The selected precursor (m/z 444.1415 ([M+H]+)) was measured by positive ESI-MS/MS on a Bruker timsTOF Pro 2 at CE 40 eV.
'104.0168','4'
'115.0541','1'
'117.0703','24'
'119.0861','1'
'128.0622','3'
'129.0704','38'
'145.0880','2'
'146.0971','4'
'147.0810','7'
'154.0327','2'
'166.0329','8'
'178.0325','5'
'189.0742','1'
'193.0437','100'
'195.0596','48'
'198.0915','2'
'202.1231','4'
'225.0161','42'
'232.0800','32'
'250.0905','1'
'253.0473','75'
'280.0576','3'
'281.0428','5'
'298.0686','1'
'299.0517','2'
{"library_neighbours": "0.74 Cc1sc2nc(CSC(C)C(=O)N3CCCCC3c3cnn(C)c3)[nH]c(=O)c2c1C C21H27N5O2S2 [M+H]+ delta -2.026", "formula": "C22H25N3O3S2", "fragments": "253.0473 C11H13N2OS2+, 195.0596 C9H11N2OS+, 193.0437 C9H9N2OS+", "rdbe": "12", "smiles": "Cc1sc2nc(CSC(C)C(=O)NC3(CO)Cc4ccccc4C3)[nH]c(=O)c2c1C"}
